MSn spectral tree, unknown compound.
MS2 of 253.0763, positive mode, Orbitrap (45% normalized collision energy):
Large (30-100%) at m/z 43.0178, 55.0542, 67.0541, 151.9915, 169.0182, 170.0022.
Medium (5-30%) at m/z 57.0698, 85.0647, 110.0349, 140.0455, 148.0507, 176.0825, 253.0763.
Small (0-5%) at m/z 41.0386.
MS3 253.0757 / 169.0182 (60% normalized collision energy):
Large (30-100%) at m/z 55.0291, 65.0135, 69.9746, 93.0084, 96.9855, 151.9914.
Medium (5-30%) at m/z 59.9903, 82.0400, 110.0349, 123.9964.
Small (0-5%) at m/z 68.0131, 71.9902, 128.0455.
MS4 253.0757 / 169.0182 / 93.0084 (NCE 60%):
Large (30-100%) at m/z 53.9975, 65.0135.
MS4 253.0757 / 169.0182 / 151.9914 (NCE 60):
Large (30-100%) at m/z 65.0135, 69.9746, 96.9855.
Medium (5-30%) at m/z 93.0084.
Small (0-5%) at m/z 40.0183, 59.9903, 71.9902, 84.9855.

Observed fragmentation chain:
C10H13N4O2S+, minus C5H8O gives C5H5N4OS+, minus H3N gives C5H2N3OS+
{"adduct": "[M+H]+", "formula": "C10H12N4O2S", "smiles": "C1CCC(Cn2c(=S)[nH]c(=O)c3[nH]cnc32)O1"}
